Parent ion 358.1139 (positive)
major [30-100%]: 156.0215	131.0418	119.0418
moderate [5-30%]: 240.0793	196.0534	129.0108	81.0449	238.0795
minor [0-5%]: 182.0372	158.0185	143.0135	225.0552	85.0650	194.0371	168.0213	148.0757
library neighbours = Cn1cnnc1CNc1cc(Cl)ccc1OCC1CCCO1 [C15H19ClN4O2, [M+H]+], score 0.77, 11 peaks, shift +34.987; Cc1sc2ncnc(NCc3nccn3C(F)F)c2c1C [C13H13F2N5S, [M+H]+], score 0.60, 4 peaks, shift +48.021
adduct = [M+H]+
formula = C16H18ClF2N3O2
smiles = FC(F)n1ccnc1CNc1cc(Cl)ccc1OCC1CCCO1
instrument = Bruker timsTOF Pro 2
collision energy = 40 eV
ccs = 175.5
